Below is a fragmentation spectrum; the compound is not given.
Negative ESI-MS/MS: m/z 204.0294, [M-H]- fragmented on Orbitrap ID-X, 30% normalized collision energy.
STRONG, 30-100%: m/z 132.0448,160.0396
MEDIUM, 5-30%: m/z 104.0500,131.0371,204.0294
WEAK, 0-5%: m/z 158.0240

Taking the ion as [M-H]-, the neutral mass is 204.0294 + 1.0073 = 205.0367 Da.
5 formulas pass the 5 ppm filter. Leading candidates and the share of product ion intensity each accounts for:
C11H8FNS +2.6 ppm, 3%
C8H9F2NOS -3.0 ppm, 60%
C10H7NO4 -4.1 ppm, 100%
In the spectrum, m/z 160.0396 is attributed to C9H6NO2- from C10H7NO4, which C8H9F2NOS cannot reproduce.
Fragment-based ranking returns C10H7NO4; error = -4.1 ppm, RDBE = 8.
Reading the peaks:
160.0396 C9H6NO2-, loss of carbon dioxide (CO2)
158.0240 C9H4NO2-, loss of formic acid (or H2O + CO) (CH2O2)
132.0448 C8H6NO-, loss of C2O3
131.0371 C8H5NO-, loss of C2HO3
Which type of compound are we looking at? Organoheterocyclic compounds > Pyridines and derivatives
Best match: O=C(O)c1ccc(-c2ccco2)[nH]c1=O [C10H7NO4]
